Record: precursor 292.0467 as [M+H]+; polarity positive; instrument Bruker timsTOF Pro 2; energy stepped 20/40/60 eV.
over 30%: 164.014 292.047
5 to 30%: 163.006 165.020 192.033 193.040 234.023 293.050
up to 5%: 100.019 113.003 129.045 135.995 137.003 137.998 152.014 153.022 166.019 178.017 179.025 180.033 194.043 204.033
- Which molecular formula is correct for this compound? C11H9ClF3N3O
- Structure, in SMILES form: OC(CNc1ccc2cc(Cl)cnc2n1)C(F)(F)F
- What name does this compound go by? (2R)-3-[(6-chloro-1,8-naphthyridin-2-yl)amino]-1,1,1-trifluoropropan-2-ol
